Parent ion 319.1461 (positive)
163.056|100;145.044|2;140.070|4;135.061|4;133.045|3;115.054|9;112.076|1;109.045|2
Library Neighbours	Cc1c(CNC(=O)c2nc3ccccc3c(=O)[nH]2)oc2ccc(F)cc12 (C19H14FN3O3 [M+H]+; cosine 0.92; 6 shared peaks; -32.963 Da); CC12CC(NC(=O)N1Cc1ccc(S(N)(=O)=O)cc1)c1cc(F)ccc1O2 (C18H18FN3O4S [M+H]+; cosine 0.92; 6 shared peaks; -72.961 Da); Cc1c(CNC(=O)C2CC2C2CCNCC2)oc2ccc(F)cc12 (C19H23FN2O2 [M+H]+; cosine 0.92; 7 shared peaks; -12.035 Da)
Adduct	[M+H]+
Neutral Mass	318.1380
Formula	C17H19FN2O3
Precursor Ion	C17H20FN2O3+
Diagnostic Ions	109.045 = fluorobenzyl
Groups	amide; lactam; benzene ring; furan; aryl fluoride
Smiles	Cc1c(CNC(=O)C2CCN(C)C(=O)C2)oc2ccc(F)cc12
Instrument	Bruker timsTOF Pro 2
Collision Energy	40 eV
Ccs	175.0
